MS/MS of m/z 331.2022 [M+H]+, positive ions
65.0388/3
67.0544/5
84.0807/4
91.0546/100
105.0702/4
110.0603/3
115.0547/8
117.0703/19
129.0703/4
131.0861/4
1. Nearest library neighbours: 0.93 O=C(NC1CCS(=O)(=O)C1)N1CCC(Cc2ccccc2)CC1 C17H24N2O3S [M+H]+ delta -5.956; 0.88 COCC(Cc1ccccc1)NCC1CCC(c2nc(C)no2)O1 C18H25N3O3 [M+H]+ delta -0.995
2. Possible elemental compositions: C10H28FN6O3P (+1.4 ppm), C19H26N2O3 (+1.8 ppm), C13H27N6O2P (+4.9 ppm), C14H26F4N2O2 (+5.7 ppm), C19H29ClF2 (+7.1 ppm); 26 CHNOPSFCl formulas within 10 ppm
3. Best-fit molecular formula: C19H26N2O3
4. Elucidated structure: C1CN(C(=O)N2CCC(C(=O)O)CC2)CCC1Cc1ccccc1
5. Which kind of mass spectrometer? Bruker timsTOF Pro 2
6. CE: 60 eV
7. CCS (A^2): 183.1
